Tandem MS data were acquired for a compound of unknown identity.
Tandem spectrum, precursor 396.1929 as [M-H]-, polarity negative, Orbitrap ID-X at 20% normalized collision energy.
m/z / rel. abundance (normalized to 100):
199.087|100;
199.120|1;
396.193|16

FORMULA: C22H27N3O4
SMILES: Cc1cc(Oc2ccncc2)ccc1NC(=O)NCC12CCC(CO)(CC1)OC2
